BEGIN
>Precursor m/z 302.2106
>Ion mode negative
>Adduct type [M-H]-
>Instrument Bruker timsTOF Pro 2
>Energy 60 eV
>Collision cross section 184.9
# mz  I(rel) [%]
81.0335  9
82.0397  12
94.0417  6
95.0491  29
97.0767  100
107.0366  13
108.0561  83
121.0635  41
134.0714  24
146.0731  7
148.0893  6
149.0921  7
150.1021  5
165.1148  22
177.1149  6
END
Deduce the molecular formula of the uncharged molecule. C15H25N7. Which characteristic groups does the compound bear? tertiary amine, piperidine. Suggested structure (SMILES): Cc1nc(C2CCCCN2Cc2ncnn2CC(C)C)n[nH]1.
